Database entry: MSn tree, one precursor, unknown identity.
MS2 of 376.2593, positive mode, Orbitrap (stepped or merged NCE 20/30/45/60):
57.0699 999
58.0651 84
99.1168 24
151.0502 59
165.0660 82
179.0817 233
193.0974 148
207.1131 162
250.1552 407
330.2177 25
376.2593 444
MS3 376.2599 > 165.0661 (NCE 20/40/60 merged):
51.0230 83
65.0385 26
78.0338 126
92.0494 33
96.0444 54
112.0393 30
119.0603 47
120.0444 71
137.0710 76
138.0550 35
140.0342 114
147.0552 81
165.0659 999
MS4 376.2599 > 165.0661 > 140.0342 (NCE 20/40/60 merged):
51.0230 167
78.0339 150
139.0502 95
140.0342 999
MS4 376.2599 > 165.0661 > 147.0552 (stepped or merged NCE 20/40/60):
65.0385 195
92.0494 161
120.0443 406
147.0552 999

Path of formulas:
C21H34N3O3+ -(C13H25NO)-> C8H9N2O2+ -(H2O)-> C8H7N2O+
Adduct	[M+H]+
Formula	C21H33N3O3
Smiles	CCOC(=O)c1ccc(N2CCCN(C(=O)C(C)C(CC)CC)CC2)nc1
